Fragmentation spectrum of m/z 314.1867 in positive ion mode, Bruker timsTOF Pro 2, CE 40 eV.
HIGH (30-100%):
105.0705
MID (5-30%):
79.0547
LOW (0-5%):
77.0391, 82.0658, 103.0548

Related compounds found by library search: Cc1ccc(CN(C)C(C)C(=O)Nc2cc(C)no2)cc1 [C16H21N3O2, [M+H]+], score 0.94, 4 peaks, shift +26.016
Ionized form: [M+H]+
MONOISOTOPIC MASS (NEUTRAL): 313.1790
Formulas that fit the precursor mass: C18H23N3O2 (+1.3 ppm), C13H24ClN7 (+4.0 ppm), C17H28ClNO2 (-4.6 ppm); 26 CHNOPSFCl formulas within 10 ppm
Provide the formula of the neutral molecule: C18H23N3O2
Peak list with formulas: 105.0705 C8H9+; 79.0547 C6H7+; 77.0391 C6H5+
Peaks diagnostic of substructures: 77.0391 = phenyl
Which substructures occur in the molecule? amide; tertiary amine; benzene ring; piperidine
Annotation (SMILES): Cc1ccccc1CN1CCC(NC(=O)c2ncoc2C)CC1
Substance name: 5-methyl-N-{1-[(2-methylphenyl)methyl]piperidin-4-yl}-1,3-oxazole-4-carboxamide
